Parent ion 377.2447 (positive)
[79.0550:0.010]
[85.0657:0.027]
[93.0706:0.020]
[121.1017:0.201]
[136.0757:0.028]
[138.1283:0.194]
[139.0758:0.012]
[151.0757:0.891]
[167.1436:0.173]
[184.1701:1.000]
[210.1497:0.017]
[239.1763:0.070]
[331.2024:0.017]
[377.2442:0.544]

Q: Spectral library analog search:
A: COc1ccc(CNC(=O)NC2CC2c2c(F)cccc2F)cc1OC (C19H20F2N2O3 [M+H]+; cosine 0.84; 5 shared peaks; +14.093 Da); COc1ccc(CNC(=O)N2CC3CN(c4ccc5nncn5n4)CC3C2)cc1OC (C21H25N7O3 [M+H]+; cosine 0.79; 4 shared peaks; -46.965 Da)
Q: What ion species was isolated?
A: [M+H]+
Q: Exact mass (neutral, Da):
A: 376.2362
Q: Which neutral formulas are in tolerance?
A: C21H38ClFS (+2.0 ppm), C21H32N2O4 (+3.2 ppm), C21H32F4O (-4.0 ppm), C21H35ClF2O (+7.9 ppm); 34 CHNOPSFCl formulas within 10 ppm
Q: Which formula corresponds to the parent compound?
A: C21H32N2O4
Q: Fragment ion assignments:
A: 184.1701 C11H22NO+; 151.0757 C9H11O2+; 121.1017 C9H13+
Q: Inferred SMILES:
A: CCOC1CC(NC(=O)NCc2ccc(OC)c(OC)c2)C12CCCCC2
Q: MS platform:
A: Bruker timsTOF Pro 2
Q: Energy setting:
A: 20 eV
Q: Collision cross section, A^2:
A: 189.9
